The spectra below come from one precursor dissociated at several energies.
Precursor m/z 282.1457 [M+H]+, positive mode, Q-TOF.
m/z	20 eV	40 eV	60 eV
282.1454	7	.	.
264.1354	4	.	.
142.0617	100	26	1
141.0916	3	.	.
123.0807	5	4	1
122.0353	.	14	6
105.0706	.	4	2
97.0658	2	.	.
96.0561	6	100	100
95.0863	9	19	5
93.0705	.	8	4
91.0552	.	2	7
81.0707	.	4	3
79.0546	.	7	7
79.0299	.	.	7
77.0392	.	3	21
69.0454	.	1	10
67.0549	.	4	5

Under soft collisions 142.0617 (C5H8N3O2+) leads; under hard collisions 96.0561 (C4H6N3+) leads.
Question: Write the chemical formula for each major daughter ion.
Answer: 142.0617 C5H8N3O2+; 122.0353 C5H4N3O+; 96.0561 C4H6N3+; 95.0863 C7H11+; 77.0392 C6H5+
Question: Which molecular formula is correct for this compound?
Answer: C13H19N3O4
Question: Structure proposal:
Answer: O=C(O)Cn1ccc(NC(=O)CCC2CCOCC2)n1
Question: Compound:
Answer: 2-{3-[3-(oxan-4-yl)propanamido]-1H-pyrazol-1-yl}acetic acid
